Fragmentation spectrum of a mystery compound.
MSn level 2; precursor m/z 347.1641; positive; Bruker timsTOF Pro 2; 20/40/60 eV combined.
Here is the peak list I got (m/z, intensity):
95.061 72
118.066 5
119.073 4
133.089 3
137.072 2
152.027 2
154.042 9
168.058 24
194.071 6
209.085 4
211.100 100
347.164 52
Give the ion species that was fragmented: [M+H]+
Enter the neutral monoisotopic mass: 346.1560
Give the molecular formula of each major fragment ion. 211.100 C11H16ClN2+; 209.085 C11H14ClN2+; 168.058 C9H11ClN+; 154.042 C8H9ClN+; 119.073 C8H9N+; 118.066 C8H8N+; 95.061 C5H7N2+
Chemical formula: C18H23ClN4O
Calculate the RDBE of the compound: 9
Report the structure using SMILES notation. CC1CN(c2cccc(Cl)c2)CCN1C(=O)CCc1cnn(C)c1
State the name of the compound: 1-[4-(3-chlorophenyl)-2-methylpiperazin-1-yl]-3-(1-methyl-1H-pyrazol-4-yl)propan-1-one
